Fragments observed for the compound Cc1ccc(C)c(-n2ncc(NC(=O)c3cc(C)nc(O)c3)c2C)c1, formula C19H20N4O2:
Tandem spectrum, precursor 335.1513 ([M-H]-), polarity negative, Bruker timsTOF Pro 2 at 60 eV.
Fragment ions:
strong (>30%): 108.0449 [C6H6NO-] 80.0503 [C5H6N-] 155.0620 173.0358 133.0410 [C7H5N2O-]
medium (5-30%): 130.0667 157.0767 161.0351 187.0508 188.0613 185.0690 107.0373 199.0899 [C12H11N2O-] 162.0434 144.0821 171.0931 [C11H11N2-] 249.1106 163.0517 135.0568 [C7H7N2O-] 136.0416 [C7H6NO2-]
Collision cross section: 194.4
